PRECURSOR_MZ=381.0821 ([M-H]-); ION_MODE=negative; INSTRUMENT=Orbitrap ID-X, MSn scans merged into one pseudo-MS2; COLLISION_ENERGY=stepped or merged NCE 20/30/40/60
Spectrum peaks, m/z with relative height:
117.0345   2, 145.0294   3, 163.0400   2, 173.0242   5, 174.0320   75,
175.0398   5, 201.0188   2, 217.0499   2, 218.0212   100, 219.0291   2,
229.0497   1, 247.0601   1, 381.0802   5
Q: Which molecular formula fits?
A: C17H18O10
Q: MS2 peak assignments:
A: 218.0212 C11H6O5-; 175.0398 C10H7O3-; 174.0320 C10H6O3-; 173.0242 C10H5O3-; 145.0294 C9H5O2-
Q: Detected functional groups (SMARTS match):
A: carboxylic acid; phenol; alcohol; glycoside; benzene ring
Q: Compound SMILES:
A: O=C(O)c1cc(O)c2cccc(O)c2c1OC1OC(CO)C(O)C(O)C1O
